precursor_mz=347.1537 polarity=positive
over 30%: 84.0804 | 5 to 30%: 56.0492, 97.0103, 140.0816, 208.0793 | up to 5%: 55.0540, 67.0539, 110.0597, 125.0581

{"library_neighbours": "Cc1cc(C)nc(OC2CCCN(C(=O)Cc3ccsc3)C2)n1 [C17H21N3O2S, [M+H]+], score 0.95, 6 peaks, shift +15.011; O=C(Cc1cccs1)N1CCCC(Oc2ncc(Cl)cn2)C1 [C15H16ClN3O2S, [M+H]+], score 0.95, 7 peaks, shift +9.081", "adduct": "[M+H]+", "formula": "C17H22N4O2S", "precursor_ion": "C17H23N4O2S+", "fragments": "208.0793 C11H14NOS+, 140.0816 C6H10N3O+, 97.0103 C5H5S+, 84.0804 C5H10N+, 56.0492 C3H6N+", "diagnostic_ions": "84.0804 = tetrahydropyridinium (piperidine type)", "groups": "amide; piperidine; thiophene", "smiles": "CN(C)c1nccnc1OC1CCCN(C(=O)Cc2cccs2)C1", "instrument": "Orbitrap ID-X", "collision_energy": "NCE 60%"}
